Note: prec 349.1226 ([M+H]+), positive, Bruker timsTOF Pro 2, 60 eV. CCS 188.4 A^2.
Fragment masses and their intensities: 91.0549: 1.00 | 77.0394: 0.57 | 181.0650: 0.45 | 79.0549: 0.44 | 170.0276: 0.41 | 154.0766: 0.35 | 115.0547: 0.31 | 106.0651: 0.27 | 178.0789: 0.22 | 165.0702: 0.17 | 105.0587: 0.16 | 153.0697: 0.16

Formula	C17H20N2O4S
Smiles	c1cc(C)cc(OC(C)C(=O)NCc2cccc(S(N)(=O)=O)c2)c1
